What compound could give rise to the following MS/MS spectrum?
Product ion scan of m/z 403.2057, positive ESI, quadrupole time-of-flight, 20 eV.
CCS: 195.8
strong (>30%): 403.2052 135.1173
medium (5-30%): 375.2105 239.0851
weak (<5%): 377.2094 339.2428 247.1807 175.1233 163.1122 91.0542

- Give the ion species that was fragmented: [M+H]+
- Precursor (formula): C22H31N2O3S+
- Interpret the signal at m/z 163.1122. C11H15O+
- List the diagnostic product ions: 91.0542 = benzyl/tropylium
- Which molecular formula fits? C22H30N2O3S
- Any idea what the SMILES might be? O=C(N1CCN(S(=O)(=O)Cc2ccccc2)CC1)C12CC3CC(CC(C3)C1)C2
